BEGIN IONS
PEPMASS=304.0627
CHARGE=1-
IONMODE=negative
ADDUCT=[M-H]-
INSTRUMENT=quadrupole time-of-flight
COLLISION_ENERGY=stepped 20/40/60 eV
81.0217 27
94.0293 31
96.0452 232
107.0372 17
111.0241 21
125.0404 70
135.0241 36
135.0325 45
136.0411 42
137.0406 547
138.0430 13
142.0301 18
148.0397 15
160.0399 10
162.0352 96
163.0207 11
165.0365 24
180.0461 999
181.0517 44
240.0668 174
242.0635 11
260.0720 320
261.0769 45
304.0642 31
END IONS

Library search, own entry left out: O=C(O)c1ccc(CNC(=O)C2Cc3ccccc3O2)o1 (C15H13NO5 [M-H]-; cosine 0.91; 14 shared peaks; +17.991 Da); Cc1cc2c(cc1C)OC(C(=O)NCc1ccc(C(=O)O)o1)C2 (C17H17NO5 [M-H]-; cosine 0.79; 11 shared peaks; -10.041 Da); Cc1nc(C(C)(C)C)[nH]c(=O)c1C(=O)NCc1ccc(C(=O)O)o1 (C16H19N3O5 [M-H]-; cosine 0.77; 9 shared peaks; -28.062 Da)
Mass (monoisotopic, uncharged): 305.0700
Candidate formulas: C15H12FNO5 (+0.1 ppm), C16H16FNS2 (-2.8 ppm), C9H16N5O3PS (-3.8 ppm), C9H14F3NO7 (-7.4 ppm); 57 CHNOPSFCl formulas within 10 ppm
Determine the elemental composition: C15H12FNO5
Peak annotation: 260.0720 C14H11FNO3-, 240.0668 C14H10NO3-, 180.0461 C9H7FNO2-, 137.0406 C8H6FO-, 96.0452 C5H6NO-
Which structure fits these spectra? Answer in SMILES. C1(C(=O)NCc2ccc(C(=O)O)o2)Cc2cccc(F)c2O1
